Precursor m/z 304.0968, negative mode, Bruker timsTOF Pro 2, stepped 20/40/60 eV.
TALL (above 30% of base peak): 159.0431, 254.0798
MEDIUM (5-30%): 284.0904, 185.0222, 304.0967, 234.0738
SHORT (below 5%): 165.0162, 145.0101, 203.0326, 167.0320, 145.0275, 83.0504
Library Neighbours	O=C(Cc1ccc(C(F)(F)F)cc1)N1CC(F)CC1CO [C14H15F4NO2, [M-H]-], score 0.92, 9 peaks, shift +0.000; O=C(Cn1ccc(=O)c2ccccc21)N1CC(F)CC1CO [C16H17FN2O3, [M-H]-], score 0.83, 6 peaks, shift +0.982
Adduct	[M-H]-
Candidate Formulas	C14H15F4NO2 (+0.6 ppm), C8H20FN3O6S (-5.3 ppm), C13H21Cl2N3O (-6.9 ppm); 46 CHNOPSFCl formulas within 10 ppm
Formula	C14H15F4NO2
Precursor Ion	C14H14F4NO2-
Fragments	284.0904 C14H13F3NO2-, 254.0798 C13H11F3NO-, 234.0738 C13H10F2NO-, 185.0222 C9H4F3O-, 159.0431 C8H6F3-
Smiles	O=C(Cc1cccc(C(F)(F)F)c1)N1CC(F)CC1CO
